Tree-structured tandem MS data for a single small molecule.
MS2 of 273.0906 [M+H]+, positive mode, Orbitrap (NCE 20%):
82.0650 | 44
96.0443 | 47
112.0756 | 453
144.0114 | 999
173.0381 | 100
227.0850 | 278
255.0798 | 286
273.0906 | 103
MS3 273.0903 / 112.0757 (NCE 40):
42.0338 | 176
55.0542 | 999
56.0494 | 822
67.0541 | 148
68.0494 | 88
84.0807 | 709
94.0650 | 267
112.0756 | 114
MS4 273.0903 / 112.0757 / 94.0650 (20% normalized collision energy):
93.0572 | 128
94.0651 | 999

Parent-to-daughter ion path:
C11H17N2O4S+, minus C5H7NO3S gives C6H10NO+, minus H2O gives C6H8N+
- MolecularFormula: C11H16N2O4S
- Enter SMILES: Cn1ccc(S(=O)(=O)N2CCC(C(=O)O)CC2)c1
